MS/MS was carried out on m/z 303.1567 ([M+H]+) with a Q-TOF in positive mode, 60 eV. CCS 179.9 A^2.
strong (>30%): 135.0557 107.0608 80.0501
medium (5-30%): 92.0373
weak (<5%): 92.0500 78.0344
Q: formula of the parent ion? C14H19N6O2+. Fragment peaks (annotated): 135.0557 C7H7N2O+, 107.0608 C6H7N2+, 92.0500 C6H6N+, 92.0373 C5H4N2+, 80.0501 C5H6N+, 78.0344 C5H4N+. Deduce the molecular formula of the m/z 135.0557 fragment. C7H7N2O+. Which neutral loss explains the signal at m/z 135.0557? C7H12N4O. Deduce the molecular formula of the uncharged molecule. C14H18N6O2. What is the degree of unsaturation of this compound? 9. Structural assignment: CNc1ccc(C(=O)N2CCCCC2c2nc(=O)[nH][nH]2)cn1.
